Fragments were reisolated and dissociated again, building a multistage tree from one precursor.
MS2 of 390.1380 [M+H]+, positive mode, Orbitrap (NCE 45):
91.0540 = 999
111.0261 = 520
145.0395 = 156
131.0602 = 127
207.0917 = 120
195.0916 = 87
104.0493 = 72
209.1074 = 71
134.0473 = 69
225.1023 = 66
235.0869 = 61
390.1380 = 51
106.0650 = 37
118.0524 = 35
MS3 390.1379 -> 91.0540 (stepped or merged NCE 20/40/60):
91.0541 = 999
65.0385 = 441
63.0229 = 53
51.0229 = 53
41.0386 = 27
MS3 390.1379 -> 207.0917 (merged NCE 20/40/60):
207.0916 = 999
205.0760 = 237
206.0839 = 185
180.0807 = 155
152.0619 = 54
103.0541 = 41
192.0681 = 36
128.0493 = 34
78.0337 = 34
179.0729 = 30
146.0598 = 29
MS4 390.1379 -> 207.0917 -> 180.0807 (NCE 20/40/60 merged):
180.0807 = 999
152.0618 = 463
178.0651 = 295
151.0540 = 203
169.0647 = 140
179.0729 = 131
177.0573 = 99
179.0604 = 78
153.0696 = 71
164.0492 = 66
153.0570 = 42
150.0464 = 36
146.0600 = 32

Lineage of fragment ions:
C21H20N5OS+ -(C14H13N5OS)-> C7H7+
Neutral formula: C21H19N5OS
Suggested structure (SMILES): O=C(NCCc1cccs1)c1nnn(Cc2ccccc2)c1-c1ccncc1
